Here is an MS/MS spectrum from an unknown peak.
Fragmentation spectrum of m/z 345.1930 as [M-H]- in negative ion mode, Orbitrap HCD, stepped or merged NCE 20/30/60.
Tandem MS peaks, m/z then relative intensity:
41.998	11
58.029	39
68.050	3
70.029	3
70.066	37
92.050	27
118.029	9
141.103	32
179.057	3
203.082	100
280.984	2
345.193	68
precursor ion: C18H25N4O3-
fragments: 203.082 C11H11N2O2-; 141.103 C7H13N2O-; 92.050 C6H6N-; 70.066 C4H8N-; 58.029 C2H4NO-
formula: C18H26N4O3
smiles: CC(=O)N1CCCN(C(=O)Nc2ccc(C(=O)NC(C)C)cc2)CC1
